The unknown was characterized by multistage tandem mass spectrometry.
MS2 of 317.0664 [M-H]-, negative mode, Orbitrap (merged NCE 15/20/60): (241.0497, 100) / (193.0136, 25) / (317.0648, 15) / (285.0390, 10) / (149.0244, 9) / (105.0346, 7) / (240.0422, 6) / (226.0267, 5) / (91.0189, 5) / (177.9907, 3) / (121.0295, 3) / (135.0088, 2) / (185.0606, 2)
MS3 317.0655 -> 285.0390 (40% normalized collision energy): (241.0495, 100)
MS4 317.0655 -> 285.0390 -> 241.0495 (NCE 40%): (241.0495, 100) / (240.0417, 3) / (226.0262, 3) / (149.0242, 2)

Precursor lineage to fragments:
C16H13O7- -(CH4O)-> C15H9O6- -(CO2)-> C14H9O4-
formula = C16H14O7
class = Benzenoids > Benzene and substituted derivatives > Benzophenones
name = methyl 2-(2,6-dihydroxy-4-methylbenzoyl)-3,5-dihydroxybenzoate
smiles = COC(=O)c1cc(O)cc(O)c1C(=O)c1c(O)cc(C)cc1O
reported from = Aspergillus wentii
